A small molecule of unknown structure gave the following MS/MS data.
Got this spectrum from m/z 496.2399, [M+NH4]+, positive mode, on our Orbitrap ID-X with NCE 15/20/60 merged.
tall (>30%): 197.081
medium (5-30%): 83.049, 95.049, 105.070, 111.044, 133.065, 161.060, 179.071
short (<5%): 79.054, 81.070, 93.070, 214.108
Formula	C21H34O12
Name	Kanokoside B
Smiles	C12CC(O)C(O)(CO)C1C(OC(=O)CC(C)C)OC=C2COC1OC(CO)C(O)C(O)C1O
